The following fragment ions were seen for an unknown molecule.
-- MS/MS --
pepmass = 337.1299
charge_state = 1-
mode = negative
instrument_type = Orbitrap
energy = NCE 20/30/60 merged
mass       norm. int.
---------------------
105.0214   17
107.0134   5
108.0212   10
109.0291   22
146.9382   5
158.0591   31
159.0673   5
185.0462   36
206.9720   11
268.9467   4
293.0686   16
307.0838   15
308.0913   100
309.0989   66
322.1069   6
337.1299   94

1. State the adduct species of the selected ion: [M-H]-
2. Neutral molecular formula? C18H18N4O3
3. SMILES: CCOc1ccc(C(=O)Nc2cccc(-c3ncn[nH]3)c2)cc1OC
